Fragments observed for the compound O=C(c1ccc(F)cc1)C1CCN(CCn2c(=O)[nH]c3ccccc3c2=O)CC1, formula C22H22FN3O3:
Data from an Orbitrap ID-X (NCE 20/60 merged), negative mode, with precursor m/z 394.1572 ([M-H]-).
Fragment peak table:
41.9981	20
116.0375	7
118.0294	6
145.0402	6
160.0273	10
161.0351	38
174.0430	10
187.0509	2
204.0775	4
394.1553	100
